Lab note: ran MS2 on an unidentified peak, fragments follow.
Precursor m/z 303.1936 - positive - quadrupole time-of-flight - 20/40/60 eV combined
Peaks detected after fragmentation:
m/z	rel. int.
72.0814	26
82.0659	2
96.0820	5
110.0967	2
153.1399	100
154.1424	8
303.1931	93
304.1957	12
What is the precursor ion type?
[M+H]+
MONOISOTOPIC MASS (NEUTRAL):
302.1855
Elemental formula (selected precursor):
C15H23N6O+
What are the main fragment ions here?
153.1399 C9H17N2+, 96.0820 C6H10N+, 72.0814 C4H10N+
Fragment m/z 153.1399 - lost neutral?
C6H6N4O
Identify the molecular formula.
C15H22N6O
Functional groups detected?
tertiary amine, pyrrolidine
In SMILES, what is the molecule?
CN1CCC2CCC(C1)N2Cc1nnc2c(=O)n(C)ccn12
